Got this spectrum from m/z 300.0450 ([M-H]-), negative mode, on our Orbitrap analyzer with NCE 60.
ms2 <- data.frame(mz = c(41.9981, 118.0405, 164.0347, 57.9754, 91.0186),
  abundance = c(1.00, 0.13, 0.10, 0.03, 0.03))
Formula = C14H11N3O3S
Fragments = 164.0347 C8H6NO3-, 91.0186 C6H3O-, 57.9754 CNS-, 41.9981 CNO-
Diagnostic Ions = 41.9981 = cyanate
Name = N-(pyridin-3-ylcarbamothioyl)-1,3-benzodioxole-5-carboxamide
Smiles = O=C(NC(=S)Nc1cccnc1)c1ccc2c(c1)OCO2
